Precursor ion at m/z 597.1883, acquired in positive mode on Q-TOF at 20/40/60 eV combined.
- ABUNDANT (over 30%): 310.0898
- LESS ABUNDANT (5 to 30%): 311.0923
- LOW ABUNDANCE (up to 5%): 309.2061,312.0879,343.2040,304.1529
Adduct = [2M+Na]+
Neutral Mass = 287.0991
Formula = C13H18FNO3S
Precursor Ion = C26H36F2N2NaO6S2+
